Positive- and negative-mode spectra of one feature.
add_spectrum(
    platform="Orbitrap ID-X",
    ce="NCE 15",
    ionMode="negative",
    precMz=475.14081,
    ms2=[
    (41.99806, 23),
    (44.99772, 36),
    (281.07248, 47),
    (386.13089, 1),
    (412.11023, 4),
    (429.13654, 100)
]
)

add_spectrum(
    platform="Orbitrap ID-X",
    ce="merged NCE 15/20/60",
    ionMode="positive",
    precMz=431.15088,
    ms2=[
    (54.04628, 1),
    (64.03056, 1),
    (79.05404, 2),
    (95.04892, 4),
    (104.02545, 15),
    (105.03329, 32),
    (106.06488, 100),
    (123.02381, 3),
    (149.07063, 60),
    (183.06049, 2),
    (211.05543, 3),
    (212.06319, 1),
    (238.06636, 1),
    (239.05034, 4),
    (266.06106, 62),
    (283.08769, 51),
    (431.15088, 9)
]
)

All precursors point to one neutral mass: 430.1426 from 475.14081 as [M+HCOO]-; 430.1436 from 431.15088 as [M+H]+.
{"formula": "C24H19FN4O3", "fragments": "from the [M+HCOO]- precursor, 429.13654 C24H18FN4O3-, 412.11023 C24H15FN3O3-, 41.99806 CNO-", "smiles": "NC(=O)Nc1ccc(CNC(=O)c2ccccc2-c2ncc(-c3ccc(F)cc3)o2)cc1"}
